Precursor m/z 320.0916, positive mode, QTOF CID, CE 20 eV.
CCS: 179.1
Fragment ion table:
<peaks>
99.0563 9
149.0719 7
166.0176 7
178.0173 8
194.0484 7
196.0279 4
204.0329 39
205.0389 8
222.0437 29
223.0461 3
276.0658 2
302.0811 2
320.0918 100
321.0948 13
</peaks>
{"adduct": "[M+H]+", "neutral_mass": "319.0836", "formula": "C14H14ClN5O2", "fragments": "222.0437 C10H9ClN3O+; 204.0329 C10H7ClN3+; 196.0279 C8H7ClN3O+; 194.0484 C9H9ClN3+; 178.0173 C8H5ClN3+; 166.0176 C7H5ClN3+; 99.0563 C4H7N2O+", "smiles": "Cn1cc(OC2CN(c3ncc(C#N)cc3Cl)CC2O)cn1"}
